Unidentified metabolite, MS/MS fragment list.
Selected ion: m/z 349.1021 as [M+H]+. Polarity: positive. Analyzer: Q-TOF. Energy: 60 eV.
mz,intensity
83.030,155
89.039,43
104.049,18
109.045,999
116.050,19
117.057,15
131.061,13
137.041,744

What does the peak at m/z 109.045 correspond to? C7H6F+. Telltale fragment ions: 109.045 = fluorobenzyl. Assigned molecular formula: C17H17FN2O3S. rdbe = 10. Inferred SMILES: Cc1cc(C(=O)Nc2cccc3c2CCN3S(C)(=O)=O)ccc1F.
